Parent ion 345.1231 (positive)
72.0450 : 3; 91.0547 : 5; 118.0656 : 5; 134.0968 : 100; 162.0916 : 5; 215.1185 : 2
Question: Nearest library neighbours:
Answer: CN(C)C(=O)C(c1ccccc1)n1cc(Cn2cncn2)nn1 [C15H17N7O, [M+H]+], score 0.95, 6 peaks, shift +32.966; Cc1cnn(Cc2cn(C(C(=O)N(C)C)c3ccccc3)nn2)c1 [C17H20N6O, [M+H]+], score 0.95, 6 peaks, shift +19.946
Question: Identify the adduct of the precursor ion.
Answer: [M+H]+
Question: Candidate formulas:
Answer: C12H26FN2O2PS2 (+0.3 ppm), C16H17ClN6O (+1.7 ppm), C19H21O4P (-5.6 ppm), C13H17FN4O6 (+7.6 ppm); 81 CHNOPSFCl formulas within 10 ppm
Question: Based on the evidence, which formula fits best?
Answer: C16H17ClN6O
Question: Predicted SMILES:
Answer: CN(C)C(=O)C(c1ccccc1)n1cc(Cn2cc(Cl)cn2)nn1
Question: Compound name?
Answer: 2-{4-[(4-chloro-1H-pyrazol-1-yl)methyl]-1H-1,2,3-triazol-1-yl}-N,N-dimethyl-2-phenylacetamide
Question: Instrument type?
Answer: Bruker timsTOF Pro 2
Question: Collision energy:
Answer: stepped 20/40/60 eV
Question: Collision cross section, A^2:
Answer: 184.4
